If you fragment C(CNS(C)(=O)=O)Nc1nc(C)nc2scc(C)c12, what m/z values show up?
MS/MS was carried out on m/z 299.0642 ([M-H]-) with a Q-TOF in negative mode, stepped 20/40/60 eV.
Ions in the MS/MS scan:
strong (>30%): 78.9733 93.9969 221.0870 299.0641
medium (5-30%): 178.0445
CCS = 166.3
